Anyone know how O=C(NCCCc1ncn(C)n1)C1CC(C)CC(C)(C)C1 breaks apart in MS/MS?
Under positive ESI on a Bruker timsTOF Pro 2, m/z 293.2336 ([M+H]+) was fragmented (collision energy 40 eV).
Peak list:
{"Mz": [69.0704,83.0860,96.0561,124.0872,125.1329,141.1136],
 "abundance": [21,17,9,100,5,5]}
